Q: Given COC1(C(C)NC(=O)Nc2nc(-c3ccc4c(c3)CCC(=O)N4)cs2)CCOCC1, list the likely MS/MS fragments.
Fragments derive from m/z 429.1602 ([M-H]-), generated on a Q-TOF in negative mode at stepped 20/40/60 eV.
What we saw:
Intense: 429.161 [C21H25N4O4S-]	244.056 [C12H10N3OS-]	217.044 [C11H9N2OS-] | Moderate: 190.033	189.013	184.064	183.058	171.056 | Faint: 246.051	216.037 [C11H8N2OS-]
